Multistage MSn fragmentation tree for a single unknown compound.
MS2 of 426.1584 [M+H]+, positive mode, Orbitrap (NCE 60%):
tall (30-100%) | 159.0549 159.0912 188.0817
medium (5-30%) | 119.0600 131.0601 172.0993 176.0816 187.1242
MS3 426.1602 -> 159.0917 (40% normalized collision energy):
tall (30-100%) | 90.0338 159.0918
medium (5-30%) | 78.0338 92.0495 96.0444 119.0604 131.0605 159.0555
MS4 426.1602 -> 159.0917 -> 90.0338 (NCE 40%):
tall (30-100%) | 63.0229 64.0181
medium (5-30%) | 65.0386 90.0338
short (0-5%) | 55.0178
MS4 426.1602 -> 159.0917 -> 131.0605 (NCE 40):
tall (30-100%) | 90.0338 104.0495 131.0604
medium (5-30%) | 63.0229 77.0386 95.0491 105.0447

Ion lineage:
C21H24N5O3S+ -(C11H13N3O3S)-> C10H11N2+ -(C4H7N)-> C6H4N+
C21H24N5O3S+ -(C11H13N3O3S)-> C10H11N2+ -(C2H4)-> C8H7N2+
{"formula": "C21H23N5O3S", "smiles": "Cc1nc2ccccn2c1C(=O)N1CCC(N2c3ccccc3N(C)S2(=O)=O)CC1"}
